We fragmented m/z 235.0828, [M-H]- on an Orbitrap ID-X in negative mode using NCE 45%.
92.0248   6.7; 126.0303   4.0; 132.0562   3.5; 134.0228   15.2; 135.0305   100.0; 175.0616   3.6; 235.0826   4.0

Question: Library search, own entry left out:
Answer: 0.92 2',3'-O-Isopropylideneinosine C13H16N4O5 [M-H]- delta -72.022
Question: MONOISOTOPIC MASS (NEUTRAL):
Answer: 236.0909
Question: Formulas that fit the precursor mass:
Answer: C10H20O2S2 (-1.7 ppm), C9H16O7 (+2.0 ppm), C10H12N4O3 (-3.7 ppm), C10H15ClF2N2 (+3.8 ppm); 6 CHNOPSFCl formulas within 5 ppm
Question: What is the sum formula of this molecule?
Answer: C10H12N4O3
Question: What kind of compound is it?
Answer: Nucleosides, nucleotides, and analogues > Purine nucleosides > Purine 2,3-dideoxyribonucleosides
Question: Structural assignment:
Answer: O=c1nc[nH]c2c1ncn2C1CCC(CO)O1
Question: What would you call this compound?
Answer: didanosine
